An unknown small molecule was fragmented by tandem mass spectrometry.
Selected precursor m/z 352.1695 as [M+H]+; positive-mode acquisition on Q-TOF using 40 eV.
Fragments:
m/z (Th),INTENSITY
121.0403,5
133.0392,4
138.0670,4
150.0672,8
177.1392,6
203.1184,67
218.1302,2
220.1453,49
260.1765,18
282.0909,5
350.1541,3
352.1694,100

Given [M+H]+, one obtains M = 352.1695 - 1.0073 = 351.1622 Da.
Mass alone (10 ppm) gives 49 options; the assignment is C17H25N3O3S, error +1.6 ppm, RDBE 7.
Going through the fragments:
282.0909 C12H16N3O3S+, loss of C5H10
260.1765 C15H22N3O+, loss of C2H4O2S
220.1453 C12H18N3O+, loss of C5H8O2S
203.1184 C12H15N2O+, loss of C5H11NO2S
177.1392 C11H17N2+, loss of C6H9NO3S
150.0672 C7H8N3O+, loss of C10H18O2S
121.0403 C6H5N2O+, loss of C11H21NO2S
Here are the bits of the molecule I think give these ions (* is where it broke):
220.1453 *NC(=O)c1ccc(N2CCCCCC2)nc1
203.1184 *C(=O)c1ccc(N2CCCCCC2)nc1
177.1392 *c1ccc(N2CCCCCC2)nc1
121.0403 *NC(=O)c1ccc(*)nc1
Pretty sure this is CC1(NC(=O)c2ccc(N3CCCCCC3)nc2)CCS(=O)(=O)C1 - formula checks out as C17H25N3O3S.
